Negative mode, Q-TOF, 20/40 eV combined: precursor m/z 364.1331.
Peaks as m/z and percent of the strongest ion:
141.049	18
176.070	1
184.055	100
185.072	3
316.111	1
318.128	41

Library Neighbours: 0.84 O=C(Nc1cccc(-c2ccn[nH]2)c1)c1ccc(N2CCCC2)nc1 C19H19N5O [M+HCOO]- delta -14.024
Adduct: [M+HCOO]-
Formula: C16H21N3O2S
Fragments: 318.128 C16H20N3O2S-, 184.055 C7H10N3OS-, 141.049 C6H9N2S-
Neutral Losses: CH2O2 (formic acid from the adduct) to 318.128
Rdbe: 8
Smiles: Cc1nc(C)c(CNC(=O)NC(CO)Cc2ccccc2)s1
